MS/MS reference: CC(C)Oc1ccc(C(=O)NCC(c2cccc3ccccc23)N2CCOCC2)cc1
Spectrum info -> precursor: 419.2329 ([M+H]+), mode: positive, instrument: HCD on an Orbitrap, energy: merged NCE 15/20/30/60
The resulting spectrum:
High	121.0281	163.0753	332.1642
Mid	57.0697	71.0853	85.1009	149.0231	419.2325
Low	127.1478
